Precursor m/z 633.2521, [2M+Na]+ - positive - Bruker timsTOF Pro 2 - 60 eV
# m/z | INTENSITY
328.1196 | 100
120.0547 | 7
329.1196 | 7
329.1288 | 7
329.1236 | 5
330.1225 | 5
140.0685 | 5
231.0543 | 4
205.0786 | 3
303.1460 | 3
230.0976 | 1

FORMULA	C14H19N5OS
PRECURSOR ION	C28H38N10NaO2S2+
FRAGMENTS	120.0547 C6H6N3+
SMILES	Cc1nc2c(s1)CCCC2CNC(=O)c1cnn(C)c1N
NAME	5-amino-1-methyl-N-[(2-methyl-4,5,6,7-tetrahydro-1,3-benzothiazol-4-yl)methyl]-1H-pyrazole-4-carboxamide
